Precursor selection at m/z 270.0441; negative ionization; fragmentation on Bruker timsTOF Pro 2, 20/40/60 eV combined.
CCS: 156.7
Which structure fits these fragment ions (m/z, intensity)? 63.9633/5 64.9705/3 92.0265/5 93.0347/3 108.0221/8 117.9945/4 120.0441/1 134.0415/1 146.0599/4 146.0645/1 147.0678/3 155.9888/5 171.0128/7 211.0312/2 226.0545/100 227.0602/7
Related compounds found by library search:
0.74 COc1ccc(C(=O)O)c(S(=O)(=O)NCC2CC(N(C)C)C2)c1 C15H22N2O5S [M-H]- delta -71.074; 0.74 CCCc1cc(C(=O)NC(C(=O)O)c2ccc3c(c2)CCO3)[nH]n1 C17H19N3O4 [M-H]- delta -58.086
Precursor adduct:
[M-H]-
Which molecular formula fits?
C11H13NO5S
Which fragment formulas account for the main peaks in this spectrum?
226.0545 C10H12NO3S-, 171.0128 C7H7O3S-, 155.9888 C6H4O3S-, 92.0265 C6H4O-, 63.9633 O2S-
Write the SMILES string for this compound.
COc1ccc(S(=O)(=O)N2CC(C(=O)O)C2)cc1
